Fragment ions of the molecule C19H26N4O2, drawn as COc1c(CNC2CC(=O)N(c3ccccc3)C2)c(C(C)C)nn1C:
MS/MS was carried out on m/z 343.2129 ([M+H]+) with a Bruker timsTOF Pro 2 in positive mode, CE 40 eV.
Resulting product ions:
113.0715 (6, C5H9N2O+), 125.0715 (3, C6H9N2O+), 137.0716 (4, C7H9N2O+), 152.0950 (8, C8H12N2O+), 155.1185 (10, C8H15N2O+), 160.0762 (6, C10H10NO+), 167.1185 (100, C9H15N2O+), 174.0921 (3, C11H12NO+)
